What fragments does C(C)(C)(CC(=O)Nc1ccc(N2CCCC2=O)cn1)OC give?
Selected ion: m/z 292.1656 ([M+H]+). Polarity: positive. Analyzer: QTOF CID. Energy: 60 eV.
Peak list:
73.066	5
79.031	6
79.055	4
95.061	4
105.046	18
106.066	13
116.051	6
118.054	6
120.033	4
122.072	5
132.069	6
133.041	7
133.077	12
161.072	100
178.098	32
204.078	14
